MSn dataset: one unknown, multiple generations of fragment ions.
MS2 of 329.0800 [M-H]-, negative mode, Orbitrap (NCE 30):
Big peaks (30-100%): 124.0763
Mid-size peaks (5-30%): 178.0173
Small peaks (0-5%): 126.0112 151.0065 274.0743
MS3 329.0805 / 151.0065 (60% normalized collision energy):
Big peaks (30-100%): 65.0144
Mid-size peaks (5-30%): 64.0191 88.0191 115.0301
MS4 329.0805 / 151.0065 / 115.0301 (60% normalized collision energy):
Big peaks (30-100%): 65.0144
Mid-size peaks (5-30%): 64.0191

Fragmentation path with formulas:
C16H14ClN4O2-, minus C9H10N2O2 gives C7H4ClN2-, minus ClH gives C7H3N2-
{"formula": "C16H15ClN4O2", "smiles": "CC(C)(C)c1cc(C(=O)C(C#N)=NNc2cccc(Cl)c2)no1", "name": "ESI-09"}
